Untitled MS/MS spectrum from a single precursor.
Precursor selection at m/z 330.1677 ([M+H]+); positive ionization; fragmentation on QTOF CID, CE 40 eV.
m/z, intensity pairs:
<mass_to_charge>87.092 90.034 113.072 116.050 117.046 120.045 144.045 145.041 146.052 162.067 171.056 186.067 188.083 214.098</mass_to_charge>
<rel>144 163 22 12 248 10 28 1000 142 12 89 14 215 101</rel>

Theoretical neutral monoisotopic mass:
329.1600
Assign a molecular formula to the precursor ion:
C15H20N7O2+
Key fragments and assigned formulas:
214.098 C12H12N3O+; 90.034 C6H4N+; 87.092 C4H11N2+
What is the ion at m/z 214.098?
C12H12N3O+
Which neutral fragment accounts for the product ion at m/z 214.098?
C3H8N4O
MolecularFormula:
C15H19N7O2
Compute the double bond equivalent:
10
Structural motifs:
amide, urea, benzene ring, piperazine
Assigned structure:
C1CN(C(=O)c2ccccc2-n2cnnn2)CCN1C(=O)NCC
